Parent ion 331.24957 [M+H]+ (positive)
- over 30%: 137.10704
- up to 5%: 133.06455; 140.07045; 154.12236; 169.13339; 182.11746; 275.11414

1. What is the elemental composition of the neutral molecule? C19H30N4O
2. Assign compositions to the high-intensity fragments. 137.10704 C8H13N2+, 133.06455 C9H9O+
3. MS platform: Orbitrap ID-X
4. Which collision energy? NCE 30%
